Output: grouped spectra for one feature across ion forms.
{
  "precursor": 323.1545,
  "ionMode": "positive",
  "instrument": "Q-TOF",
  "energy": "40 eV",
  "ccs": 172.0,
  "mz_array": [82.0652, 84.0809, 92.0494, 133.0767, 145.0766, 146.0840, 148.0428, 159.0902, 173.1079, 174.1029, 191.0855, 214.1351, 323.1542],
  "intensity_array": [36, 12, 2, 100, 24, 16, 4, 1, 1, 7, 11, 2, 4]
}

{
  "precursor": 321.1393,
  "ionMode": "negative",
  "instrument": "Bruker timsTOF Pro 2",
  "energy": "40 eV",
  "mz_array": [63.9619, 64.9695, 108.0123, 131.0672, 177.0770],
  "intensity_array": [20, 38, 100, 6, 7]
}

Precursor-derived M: 322.1472 from 323.1545 as [M+H]+, 322.1466 from 321.1393 as [M-H]-.
Formula	C15H22N4O2S
Fragments	from the [M-H]- precursor, 108.0123 C2H6NO2S-; 64.9695 HO2S-; 63.9619 O2S-
Smiles	CCNS(=O)(=O)C1CCN(Cc2cnc3c(C)cccn23)C1
Name	N-ethyl-1-({8-methylimidazo[1,2-a]pyridin-3-yl}methyl)pyrrolidine-3-sulfonamide
